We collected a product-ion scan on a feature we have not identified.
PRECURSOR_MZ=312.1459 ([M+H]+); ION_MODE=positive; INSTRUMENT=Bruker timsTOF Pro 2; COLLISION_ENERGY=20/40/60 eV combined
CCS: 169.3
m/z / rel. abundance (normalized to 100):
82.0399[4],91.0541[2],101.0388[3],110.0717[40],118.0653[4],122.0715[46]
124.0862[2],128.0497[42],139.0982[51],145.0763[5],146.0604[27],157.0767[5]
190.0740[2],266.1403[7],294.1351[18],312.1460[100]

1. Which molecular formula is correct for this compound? C16H17N5O2
2. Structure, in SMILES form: O=C1CC(C(=O)NCc2nnc3n2CCC3)c2ccccc2N1
